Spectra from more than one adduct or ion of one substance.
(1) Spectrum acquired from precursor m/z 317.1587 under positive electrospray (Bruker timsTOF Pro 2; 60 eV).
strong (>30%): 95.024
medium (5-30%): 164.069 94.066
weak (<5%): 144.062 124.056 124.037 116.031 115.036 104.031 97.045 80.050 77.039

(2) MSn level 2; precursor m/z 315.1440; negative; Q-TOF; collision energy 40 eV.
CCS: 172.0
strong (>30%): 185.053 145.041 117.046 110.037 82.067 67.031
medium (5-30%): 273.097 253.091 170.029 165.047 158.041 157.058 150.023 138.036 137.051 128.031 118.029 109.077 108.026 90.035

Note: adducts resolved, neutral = 316.1514 from 317.1587 as [M+H]+, 316.1513 from 315.1440 as [M-H]-.
Q: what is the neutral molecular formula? C14H19F3N4O. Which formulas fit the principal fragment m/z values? from the [M+H]+ precursor, 164.069 C7H9F3N+; 95.024 C4H3N2O+; 94.066 C6H8N+. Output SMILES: CC(C)n1nccc1C(=O)NCC12CNCC1(C(F)(F)F)C2.
